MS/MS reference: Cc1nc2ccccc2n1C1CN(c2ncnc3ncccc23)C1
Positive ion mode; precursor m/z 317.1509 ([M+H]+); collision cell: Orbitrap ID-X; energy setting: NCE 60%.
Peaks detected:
**TALL** 185.0818 [C10H9N4+] 159.0661 [C8H7N4+] 158.0709 [C9H8N3+] 145.0756 [C9H9N2+] 132.0552 [C7H6N3+] 130.0396 [C7H4N3+] 121.0392 56.0492 [C3H6N+]
**MEDIUM** 171.0913 [C11H11N2+] 159.0911 [C10H11N2+] 156.0551 [C9H6N3+] 148.0501 131.0600 [C8H7N2+] 130.0646 [C9H8N+] 103.0287 93.0443 92.0490 68.0491
**SHORT** 105.0442 94.0283
